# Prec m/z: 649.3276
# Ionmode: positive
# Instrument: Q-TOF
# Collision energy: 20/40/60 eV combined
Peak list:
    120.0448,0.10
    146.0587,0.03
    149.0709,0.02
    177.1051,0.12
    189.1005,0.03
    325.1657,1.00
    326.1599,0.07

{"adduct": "[2M+H]+", "formula": "C18H20N4O2", "smiles": "Cc1cncc(C(=O)NCC2CC(=O)N(C)C2c2cccnc2)c1"}
